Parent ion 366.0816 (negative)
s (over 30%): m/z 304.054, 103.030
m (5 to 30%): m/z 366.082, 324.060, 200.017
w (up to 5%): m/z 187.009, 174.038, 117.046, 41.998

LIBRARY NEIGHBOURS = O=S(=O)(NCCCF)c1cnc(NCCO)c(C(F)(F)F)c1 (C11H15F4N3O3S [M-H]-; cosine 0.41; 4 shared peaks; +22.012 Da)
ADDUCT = [M-H]-
CANDIDATE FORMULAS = C15H20F3NO2S2 (+0.3 ppm), C11H21Cl2F2N3O4 (+3.2 ppm), C18H14FN5OS (-3.9 ppm); 61 CHNOPSFCl formulas within 5 ppm
FORMULA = C18H14FN5OS
DIAGNOSTIC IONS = 41.998 = cyanate
NAME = Atabecestat
SMILES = CC1(c2cc(NC(=O)c3ccc(C#N)cn3)ccc2F)C=CSC(N)=N1
INSTRUMENT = Orbitrap ID-X, MSn scans merged into one pseudo-MS2
COLLISION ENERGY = merged NCE 15/20/40/60
